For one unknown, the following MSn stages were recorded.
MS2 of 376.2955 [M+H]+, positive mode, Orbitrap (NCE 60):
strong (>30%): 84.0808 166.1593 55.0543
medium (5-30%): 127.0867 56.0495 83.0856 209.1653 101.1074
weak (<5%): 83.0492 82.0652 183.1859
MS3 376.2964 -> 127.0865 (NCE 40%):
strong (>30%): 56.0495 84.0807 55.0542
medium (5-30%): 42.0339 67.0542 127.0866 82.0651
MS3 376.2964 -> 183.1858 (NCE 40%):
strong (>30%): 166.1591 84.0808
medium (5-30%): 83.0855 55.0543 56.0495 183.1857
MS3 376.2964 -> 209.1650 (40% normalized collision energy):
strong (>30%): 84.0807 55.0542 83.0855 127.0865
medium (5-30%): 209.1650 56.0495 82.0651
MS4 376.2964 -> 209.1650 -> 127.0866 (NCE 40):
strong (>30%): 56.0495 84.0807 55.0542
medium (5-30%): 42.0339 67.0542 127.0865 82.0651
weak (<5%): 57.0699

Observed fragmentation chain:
C22H38N3O2+ -(C16H27NO)-> C6H11N2O+
C22H38N3O2+ -(C11H15NO2)-> C11H23N2+
C22H38N3O2+ -(C10H17NO)-> C12H21N2O+ -(C6H10)-> C6H11N2O+
Formula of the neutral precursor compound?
C22H37N3O2
Resolved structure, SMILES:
O=C(NC1CCN(C2CCCCC2)CC1)NC1C2CCOC2C12CCCC2
